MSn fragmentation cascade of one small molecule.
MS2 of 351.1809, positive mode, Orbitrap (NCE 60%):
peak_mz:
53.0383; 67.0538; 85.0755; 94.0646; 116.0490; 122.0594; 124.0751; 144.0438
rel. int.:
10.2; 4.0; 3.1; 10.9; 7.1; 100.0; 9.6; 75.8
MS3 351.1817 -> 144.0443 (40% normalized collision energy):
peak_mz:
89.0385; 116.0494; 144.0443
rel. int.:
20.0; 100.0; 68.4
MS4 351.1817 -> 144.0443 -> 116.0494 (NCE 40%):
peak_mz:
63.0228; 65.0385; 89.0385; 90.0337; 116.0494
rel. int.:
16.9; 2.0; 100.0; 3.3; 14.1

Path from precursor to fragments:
C20H23N4O2+ -(C11H17N3O)-> C9H6NO+ -(CO)-> C8H6N+
Precursor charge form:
[M+H]+
What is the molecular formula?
C20H22N4O2
Inferred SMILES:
COc1ccc(CN2CCN(C(=O)c3c[nH]c4ccccc34)CC2)cn1
Assigned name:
3-{4-[(6-METHOXYPYRIDIN-3-YL)METHYL]PIPERAZINE-1-CARBONYL}-1H-INDOLE
